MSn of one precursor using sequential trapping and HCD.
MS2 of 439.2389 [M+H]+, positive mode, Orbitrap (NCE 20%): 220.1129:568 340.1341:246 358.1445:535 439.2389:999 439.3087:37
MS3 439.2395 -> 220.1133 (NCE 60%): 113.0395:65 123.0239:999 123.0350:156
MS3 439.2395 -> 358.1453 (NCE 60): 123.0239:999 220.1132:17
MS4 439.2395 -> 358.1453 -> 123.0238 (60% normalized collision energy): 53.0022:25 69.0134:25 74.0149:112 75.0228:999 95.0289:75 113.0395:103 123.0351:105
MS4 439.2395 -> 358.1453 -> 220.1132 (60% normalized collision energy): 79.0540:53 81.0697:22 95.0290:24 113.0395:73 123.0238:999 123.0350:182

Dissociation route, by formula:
C26H32FN2O3+ -(C13H17NO2)-> C13H15FNO+
C26H32FN2O3+ -(C3H12FN)-> C23H20NO3+ -(C13H17NO3)-> C10H3+
C26H32FN2O3+ -(C3H12FN)-> C23H20NO3+ -(C7H6O3)-> C16H14N+
1. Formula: C26H31FN2O3
2. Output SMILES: CC1CCN(C(=O)c2ccc(OCC3CCCN(C(=O)c4ccccc4F)C3)cc2)CC1
3. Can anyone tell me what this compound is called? 1-(2-FLUOROBENZOYL)-3-{[4-(4-METHYLPIPERIDINE-1-CARBONYL)PHENOXY]METHYL}PIPERIDINE
